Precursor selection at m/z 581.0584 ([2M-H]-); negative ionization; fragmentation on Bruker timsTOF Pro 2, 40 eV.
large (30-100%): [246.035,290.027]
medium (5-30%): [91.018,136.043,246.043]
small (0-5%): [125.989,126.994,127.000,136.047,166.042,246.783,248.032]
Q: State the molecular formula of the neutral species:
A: C11H14ClNO4S
Q: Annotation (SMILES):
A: CC(C)(C)NS(=O)(=O)c1cc(C(=O)O)ccc1Cl
